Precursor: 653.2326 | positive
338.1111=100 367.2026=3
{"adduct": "[2M+Na]+", "formula": "C16H17N3O4", "fragments": "338.1111 C16H17N3NaO4+", "rdbe": "10", "instrument": "Bruker timsTOF Pro 2", "collision_energy": "stepped 20/40/60 eV", "ccs": "243.6"}
